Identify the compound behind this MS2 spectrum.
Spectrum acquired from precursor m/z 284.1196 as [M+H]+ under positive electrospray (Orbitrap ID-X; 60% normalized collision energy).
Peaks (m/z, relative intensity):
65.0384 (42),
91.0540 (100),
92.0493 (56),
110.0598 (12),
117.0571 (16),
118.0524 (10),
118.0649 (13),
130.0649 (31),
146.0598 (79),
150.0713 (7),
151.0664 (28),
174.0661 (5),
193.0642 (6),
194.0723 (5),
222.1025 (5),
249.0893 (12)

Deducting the [M+H]+ adduct from the precursor gives 284.1196 - 1.0073 = 283.1123 Da.
We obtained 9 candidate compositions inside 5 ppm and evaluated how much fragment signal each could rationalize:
C16H14FN3O +0.8 ppm, 100%
C18H18ClN -1.6 ppm, 62%
C13H15F2N3O2 -3.2 ppm, 96%
C19H13N3 +4.9 ppm, 64%
With C16H14FN3O, the peak at m/z 249.0893 becomes C15H11N3O+; with C13H15F2N3O2 it stays unassigned.
Fragments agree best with C16H14FN3O, which has 11 rings plus double bonds and a +0.8 ppm error.
Here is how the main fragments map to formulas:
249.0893 C15H11N3O+, loss of CH4F
222.1025 C14H12N3+, loss of C2H3FO
194.0723 C9H9FN3O+, loss of C7H6
174.0661 C9H8N3O+, loss of C7H7F
151.0664 C8H8FN2+, loss of C8H7NO
91.0540 C7H7+, loss of C9H8FN3O
Hit: afloqualone, C16H14FN3O, Cc1ccccc1-n1c(CF)nc2ccc(N)cc2c1=O
